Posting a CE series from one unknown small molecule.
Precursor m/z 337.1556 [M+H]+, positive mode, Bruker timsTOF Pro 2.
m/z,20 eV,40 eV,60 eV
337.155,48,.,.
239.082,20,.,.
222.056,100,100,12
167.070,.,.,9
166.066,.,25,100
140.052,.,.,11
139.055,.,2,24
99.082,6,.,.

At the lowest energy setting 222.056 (C14H8NO2+) is the base peak; at the highest, 166.066 (C12H8N+) is.
Q: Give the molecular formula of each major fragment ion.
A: 239.082 C14H11N2O2+; 222.056 C14H8NO2+; 166.066 C12H8N+
Q: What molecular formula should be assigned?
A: C20H20N2O3
Q: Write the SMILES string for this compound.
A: CC1(CNC(=O)c2ccc3nc(-c4ccccc4)oc3c2)CCCO1
Q: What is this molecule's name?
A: N-[(2-methyloxolan-2-yl)methyl]-2-phenyl-1,3-benzoxazole-6-carboxamide
